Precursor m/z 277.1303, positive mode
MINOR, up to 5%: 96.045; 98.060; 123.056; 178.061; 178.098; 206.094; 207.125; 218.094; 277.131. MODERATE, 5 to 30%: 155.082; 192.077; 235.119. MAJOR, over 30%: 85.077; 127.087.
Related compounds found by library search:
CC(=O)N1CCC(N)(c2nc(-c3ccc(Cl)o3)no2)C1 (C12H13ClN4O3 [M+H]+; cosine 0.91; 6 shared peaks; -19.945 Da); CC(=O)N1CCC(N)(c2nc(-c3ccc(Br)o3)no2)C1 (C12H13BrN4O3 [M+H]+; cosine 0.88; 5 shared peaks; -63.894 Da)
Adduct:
[M+H]+
Formulas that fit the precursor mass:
C13H16N4O3 (+2.8 ppm), C11H18F2N4S (+3.6 ppm), C10H20ClF3N2O (+5.1 ppm), C13H19ClF2N2 (+9.2 ppm); 17 CHNOPSFCl formulas within 10 ppm
Anyone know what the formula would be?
C13H16N4O3
What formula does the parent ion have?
C13H17N4O3+
Annotated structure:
CC(=O)N1CCC(N)(c2nc(-c3ccc(C)o3)no2)C1
MS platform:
Bruker timsTOF Pro 2
CE:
20 eV
